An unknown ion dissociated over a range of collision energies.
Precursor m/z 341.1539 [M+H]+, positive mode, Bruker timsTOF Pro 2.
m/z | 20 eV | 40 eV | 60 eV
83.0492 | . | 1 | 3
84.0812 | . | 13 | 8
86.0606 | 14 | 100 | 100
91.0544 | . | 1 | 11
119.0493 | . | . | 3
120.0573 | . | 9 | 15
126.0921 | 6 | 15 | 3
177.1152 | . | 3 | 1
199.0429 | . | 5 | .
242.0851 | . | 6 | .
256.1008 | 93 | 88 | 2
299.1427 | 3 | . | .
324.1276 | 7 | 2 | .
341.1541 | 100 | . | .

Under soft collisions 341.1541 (C16H25N2O4S+) leads; under hard collisions 86.0606 (C4H8NO+) leads.
Give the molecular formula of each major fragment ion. 256.1008 C12H18NO3S+, 126.0921 C7H12NO+, 120.0573 C8H8O+, 91.0544 C7H7+, 86.0606 C4H8NO+, 84.0812 C5H10N+. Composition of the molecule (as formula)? C16H24N2O4S. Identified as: 1-[2-(3-methanesulfonylphenoxy)ethyl]-7,7-dimethyl-1,4-diazepan-5-one. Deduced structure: CC1(C)CC(=O)NCCN1CCOc1cccc(S(C)(=O)=O)c1.
